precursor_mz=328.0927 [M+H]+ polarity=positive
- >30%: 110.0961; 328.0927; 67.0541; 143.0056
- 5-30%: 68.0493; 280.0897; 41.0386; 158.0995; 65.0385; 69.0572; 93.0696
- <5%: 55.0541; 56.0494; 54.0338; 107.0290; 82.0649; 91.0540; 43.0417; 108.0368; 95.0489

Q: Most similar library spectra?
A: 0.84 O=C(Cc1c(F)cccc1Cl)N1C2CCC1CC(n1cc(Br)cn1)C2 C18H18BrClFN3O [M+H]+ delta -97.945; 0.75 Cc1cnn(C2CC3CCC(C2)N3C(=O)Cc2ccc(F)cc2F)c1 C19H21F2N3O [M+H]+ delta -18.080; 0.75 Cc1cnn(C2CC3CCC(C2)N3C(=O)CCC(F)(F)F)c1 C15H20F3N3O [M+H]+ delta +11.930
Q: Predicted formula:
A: C16H19ClFNOS
Q: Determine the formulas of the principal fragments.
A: 280.0897 C15H16ClFNO+; 158.0995 C8H16NS+; 143.0056 C7H5ClF+; 110.0961 C7H12N+; 68.0493 C4H6N+; 67.0541 C5H7+; 65.0385 C5H5+; 41.0386 C3H5+
Q: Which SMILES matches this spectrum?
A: CSC1CC2CCC(C1)N2C(=O)Cc1c(F)cccc1Cl
Q: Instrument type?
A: Orbitrap ID-X, MSn scans merged into one pseudo-MS2
Q: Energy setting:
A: stepped or merged NCE 20/30/40/60
